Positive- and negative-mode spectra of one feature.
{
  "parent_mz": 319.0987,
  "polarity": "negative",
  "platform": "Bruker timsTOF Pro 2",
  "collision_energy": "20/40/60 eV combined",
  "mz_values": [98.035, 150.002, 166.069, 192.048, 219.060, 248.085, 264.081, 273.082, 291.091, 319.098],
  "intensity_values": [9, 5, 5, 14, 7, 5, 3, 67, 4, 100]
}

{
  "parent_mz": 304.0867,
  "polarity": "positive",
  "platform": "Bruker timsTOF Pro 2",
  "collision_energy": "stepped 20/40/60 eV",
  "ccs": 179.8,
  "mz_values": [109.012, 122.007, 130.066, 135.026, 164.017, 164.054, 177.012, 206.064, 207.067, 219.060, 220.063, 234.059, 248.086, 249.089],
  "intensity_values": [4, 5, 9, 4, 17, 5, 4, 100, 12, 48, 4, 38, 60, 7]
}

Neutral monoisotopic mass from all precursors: 320.1060 from 319.0987 as [M-H]-, 320.1060 from 304.0867 as [M+H-NH3]+.
Predicted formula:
C13H16N6O2S
Annotate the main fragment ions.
from the [M+H-NH3]+ precursor, 234.059 C12H12NO2S+; 219.060 C11H11N2OS+; 206.064 C11H12NOS+; 164.017 C8H6NOS+; 122.007 C6H4NS+
SMILES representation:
C1CC(C)Cc2sc(NC(=O)Cn3cnnn3)c(C(N)=O)c21
